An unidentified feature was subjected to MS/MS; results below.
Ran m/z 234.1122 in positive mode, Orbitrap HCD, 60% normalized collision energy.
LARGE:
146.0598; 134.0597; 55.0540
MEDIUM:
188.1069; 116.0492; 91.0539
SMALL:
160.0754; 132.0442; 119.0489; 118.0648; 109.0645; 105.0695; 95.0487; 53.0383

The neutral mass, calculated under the [M+H]+ assumption, is 234.1122 - 1.0073 = 233.1049 Da.
Mass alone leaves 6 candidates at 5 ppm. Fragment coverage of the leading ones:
C11H17F2NS -0.2 ppm, 30%
C13H15NO3 -1.2 ppm, 100%
C8H16ClN5O +2.5 ppm, 25%
C7H16N5O2P +3.3 ppm, 86%
The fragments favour C13H15NO3 (-1.2 ppm; RDBE 7).
MS2 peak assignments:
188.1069 C12H14NO+, loss of formic acid (or H2O + CO) (CH2O2)
146.0598 C9H8NO+, loss of C4H8O2
134.0597 C8H8NO+, loss of C5H8O2
132.0442 C8H6NO+, loss of C5H10O2
119.0489 C8H7O+, loss of C5H9NO2
116.0492 C8H6N+, loss of C5H10O3
91.0539 C7H7+, loss of C6H9NO3; benzyl/tropylium
55.0540 C4H7+, loss of C9H9NO3
For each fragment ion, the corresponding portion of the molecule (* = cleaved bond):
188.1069 *C(C(C)C)N1Cc2ccccc2C1=O
146.0598 *C(*)N1Cc2ccccc2C1=O
134.0597 *N1Cc2ccccc2C1=O
132.0442 *N1Cc2ccccc2C1=O
Verdict: (2R)-3-methyl-2-(1-oxo-2,3-dihydro-1H-isoindol-2-yl)butanoic acid, formula C13H15NO3, SMILES CC(C)C(C(=O)O)N1Cc2ccccc2C1=O.
NP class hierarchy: Alkaloids / Pseudoalkaloids
Which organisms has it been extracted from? Hericium erinaceus
